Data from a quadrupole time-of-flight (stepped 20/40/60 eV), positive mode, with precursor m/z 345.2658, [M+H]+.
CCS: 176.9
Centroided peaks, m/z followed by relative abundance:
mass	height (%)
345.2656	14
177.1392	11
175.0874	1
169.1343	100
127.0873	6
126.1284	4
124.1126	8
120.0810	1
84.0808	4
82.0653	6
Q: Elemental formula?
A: C20H32N4O
Q: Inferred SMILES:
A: CCCN1CCC(CNC(=O)N2CCCN(c3ccccc3)CC2)C1
